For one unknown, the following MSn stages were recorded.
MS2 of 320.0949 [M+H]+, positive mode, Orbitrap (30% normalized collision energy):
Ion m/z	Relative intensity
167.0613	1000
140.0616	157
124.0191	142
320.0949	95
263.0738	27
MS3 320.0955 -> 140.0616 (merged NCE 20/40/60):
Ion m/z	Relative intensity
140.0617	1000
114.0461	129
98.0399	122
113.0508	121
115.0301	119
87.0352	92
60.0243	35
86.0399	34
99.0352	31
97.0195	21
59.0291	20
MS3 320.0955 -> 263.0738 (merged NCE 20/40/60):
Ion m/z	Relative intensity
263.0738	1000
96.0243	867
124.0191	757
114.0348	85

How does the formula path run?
C14H12F2N5O2+ -(C8H5FN2O2)-> C6H7FN3+
C14H12F2N5O2+ -(C2H3NO)-> C12H9F2N4O+
1. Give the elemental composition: C14H11F2N5O2
2. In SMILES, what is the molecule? O=C(c1cncc(F)c1)N1CCN(c2ncc(F)cn2)C(=O)C1
